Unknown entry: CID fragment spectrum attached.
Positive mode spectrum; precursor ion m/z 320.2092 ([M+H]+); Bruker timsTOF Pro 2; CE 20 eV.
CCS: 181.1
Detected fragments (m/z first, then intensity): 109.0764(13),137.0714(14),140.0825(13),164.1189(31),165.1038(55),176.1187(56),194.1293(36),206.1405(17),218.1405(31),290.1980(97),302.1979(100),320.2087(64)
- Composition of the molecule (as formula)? C16H25N5O2
- Enter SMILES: CCCCc1nc(CNC2CCOC2c2cnn(C)c2C)no1
